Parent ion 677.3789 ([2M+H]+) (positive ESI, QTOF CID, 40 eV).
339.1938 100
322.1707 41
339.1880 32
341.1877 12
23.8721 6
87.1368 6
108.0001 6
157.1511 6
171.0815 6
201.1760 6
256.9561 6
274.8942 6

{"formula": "C18H22N6O", "groups": "amide; benzene ring; indole; piperidine", "smiles": "Cn1c(-c2c[nH]c3ccccc23)nnc1N1CCCC(CC(N)=O)C1"}
